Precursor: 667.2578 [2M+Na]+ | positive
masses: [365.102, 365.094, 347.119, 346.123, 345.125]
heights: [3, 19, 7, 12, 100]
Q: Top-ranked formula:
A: C16H22N2O3S
Q: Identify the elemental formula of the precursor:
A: C32H44N4NaO6S2+
Q: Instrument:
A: Bruker timsTOF Pro 2
Q: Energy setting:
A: 20 eV
Q: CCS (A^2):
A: 248.6
